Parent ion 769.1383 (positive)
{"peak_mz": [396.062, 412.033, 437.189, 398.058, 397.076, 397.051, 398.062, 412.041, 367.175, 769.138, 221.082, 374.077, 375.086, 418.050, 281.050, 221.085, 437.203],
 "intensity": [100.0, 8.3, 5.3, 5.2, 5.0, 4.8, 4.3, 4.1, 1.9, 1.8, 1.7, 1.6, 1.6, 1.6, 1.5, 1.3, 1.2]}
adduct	[2M+Na]+
formula	C15H17F2N3O2S2
instrument	Bruker timsTOF Pro 2
collision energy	stepped 20/40/60 eV
ccs	261.7
